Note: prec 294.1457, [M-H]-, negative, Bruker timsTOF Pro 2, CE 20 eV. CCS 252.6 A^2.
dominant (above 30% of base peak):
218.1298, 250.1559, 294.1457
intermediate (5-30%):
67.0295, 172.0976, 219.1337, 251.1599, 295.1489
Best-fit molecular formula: C14H21N3O4. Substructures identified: carboxylic acid; amide; methoxy; piperidine; pyrazole. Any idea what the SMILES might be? COCC1(C(=O)O)CCCN(C(=O)C(C)n2cccn2)C1.
